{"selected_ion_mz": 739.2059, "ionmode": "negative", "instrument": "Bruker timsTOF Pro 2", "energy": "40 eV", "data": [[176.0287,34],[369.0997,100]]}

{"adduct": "[2M-H]-", "formula": "C16H17F3N4OS", "fragments": "369.0997 C16H16F3N4OS-; 176.0287 C8H6N3S-", "smiles": "O=C(Nc1nc(-c2ccccc2)ns1)NC1CCCC(C(F)(F)F)C1", "name": "3-(3-phenyl-1,2,4-thiadiazol-5-yl)-1-[3-(trifluoromethyl)cyclohexyl]urea"}
